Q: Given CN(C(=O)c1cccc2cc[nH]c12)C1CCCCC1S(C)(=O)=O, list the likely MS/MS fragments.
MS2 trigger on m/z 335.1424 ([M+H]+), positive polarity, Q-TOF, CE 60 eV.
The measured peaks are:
strong (>30%): 116.050
medium (5-30%): 89.040 144.045
Collision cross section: 174.0
